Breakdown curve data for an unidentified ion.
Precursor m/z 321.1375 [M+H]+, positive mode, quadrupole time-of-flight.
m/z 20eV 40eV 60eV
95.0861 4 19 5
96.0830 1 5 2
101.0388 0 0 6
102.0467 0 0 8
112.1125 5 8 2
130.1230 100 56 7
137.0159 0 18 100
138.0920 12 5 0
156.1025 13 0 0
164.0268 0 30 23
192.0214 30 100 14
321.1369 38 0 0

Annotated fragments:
192.0214 C10H7ClNO+; 164.0268 C9H7ClN+; 156.1025 C8H14NO2+; 138.0920 C8H12NO+; 130.1230 C7H16NO+; 95.0861 C7H11+
Molecular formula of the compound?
C17H21ClN2O2
Give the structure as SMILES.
Cc1cc(Cl)cc2cc(C(=O)N3CCC(CO)CC3C)[nH]c12
